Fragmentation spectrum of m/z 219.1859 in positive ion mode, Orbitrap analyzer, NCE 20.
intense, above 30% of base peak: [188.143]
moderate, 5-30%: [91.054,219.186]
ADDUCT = [M+H]+
FORMULA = C14H22N2
DIAGNOSTIC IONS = 91.054 = benzyl/tropylium
RDBE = 5
SMILES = c1cccc(CN2CCC(C)C(NC)C2)c1
NAME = 1-BENZYL-N,4-DIMETHYLPIPERIDIN-3-AMINE
